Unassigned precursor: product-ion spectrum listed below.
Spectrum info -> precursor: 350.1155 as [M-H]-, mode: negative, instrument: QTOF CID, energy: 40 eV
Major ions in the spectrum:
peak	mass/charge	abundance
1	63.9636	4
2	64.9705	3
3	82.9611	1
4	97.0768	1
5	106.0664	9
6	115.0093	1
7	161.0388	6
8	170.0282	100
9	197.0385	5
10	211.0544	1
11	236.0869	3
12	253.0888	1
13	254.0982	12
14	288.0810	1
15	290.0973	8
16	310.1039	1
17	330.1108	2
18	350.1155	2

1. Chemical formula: C14H20F3N3O2S
2. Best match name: 1,1,1-trifluoro-N-{1-[(pyridin-2-yl)methyl]piperidin-4-yl}propane-2-sulfonamide
3. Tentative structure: CC(C(F)(F)F)S(=O)(=O)NC1CCN(Cc2ccccn2)CC1
